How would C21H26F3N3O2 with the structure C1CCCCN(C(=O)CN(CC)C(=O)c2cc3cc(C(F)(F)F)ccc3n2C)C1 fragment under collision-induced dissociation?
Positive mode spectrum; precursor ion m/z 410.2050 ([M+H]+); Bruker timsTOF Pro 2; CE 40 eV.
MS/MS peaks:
**HIGH (>30%)** 226.048 [C11H7F3NO+] / 212.069
Ion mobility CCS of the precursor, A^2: 201.5
